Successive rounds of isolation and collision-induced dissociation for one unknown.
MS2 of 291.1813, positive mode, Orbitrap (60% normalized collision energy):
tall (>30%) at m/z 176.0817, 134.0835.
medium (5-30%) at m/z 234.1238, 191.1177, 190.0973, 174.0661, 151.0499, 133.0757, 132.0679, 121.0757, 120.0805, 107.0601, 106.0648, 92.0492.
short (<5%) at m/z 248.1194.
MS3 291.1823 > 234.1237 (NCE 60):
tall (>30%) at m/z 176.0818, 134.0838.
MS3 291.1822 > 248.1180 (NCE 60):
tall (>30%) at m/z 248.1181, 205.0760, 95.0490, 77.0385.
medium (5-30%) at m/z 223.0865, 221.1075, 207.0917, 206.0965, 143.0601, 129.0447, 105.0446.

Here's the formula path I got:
C15H23N4O2+ -(C3H7N)-> C12H16N3O2+
Note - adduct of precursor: [M+H]+. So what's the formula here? C15H22N4O2. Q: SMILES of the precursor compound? CC1CN(c2ccc(CNC(=O)NC3CC3)cn2)CCO1.
